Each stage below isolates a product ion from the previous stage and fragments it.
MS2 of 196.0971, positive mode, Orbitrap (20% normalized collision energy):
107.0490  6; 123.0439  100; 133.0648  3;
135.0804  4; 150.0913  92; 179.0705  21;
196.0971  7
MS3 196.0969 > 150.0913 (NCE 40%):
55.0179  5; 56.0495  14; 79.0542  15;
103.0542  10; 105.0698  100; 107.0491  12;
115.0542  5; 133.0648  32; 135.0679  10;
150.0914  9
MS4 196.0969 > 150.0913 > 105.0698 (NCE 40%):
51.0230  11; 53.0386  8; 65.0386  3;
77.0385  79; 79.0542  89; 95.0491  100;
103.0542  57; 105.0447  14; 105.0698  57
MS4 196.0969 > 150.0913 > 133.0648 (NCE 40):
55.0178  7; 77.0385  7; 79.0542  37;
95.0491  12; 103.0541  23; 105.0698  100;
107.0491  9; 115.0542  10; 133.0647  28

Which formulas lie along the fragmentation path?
C10H14NO3+ -(CH2O2)-> C9H12NO+ -(CH3NO)-> C8H9+
C10H14NO3+ -(CH2O2)-> C9H12NO+ -(H3N)-> C9H9O+
- What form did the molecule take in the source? [M+H]+
- What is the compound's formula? C10H13NO3
- Molecule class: Phenylpropanoids and polyketides / Phenylpropanoic acids
- Identify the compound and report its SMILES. CC(N)(Cc1ccc(O)cc1)C(=O)O
- Which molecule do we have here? Metyrosine
